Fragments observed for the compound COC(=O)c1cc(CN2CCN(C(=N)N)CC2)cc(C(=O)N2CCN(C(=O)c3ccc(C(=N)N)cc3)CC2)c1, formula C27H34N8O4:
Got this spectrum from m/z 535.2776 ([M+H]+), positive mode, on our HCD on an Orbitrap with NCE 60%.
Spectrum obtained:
strong [> 30 %] | 147.055 [C8H7N2O+] 177.055 [C10H9O3+]
medium [5–30 %] | 84.068 [C4H8N2+] 85.076 [C4H9N2+] 119.049 [C8H7O+] 119.060 [C7H7N2+] 192.066 [C10H10NO3+]
weak [≤ 5 %] | 56.049 [C3H6N+] 86.071 [C3H8N3+] 149.060 [C9H9O2+] 162.055 [C9H8NO2+] 232.098 [C13H14NO3+] 261.124 [C14H17N2O3+]
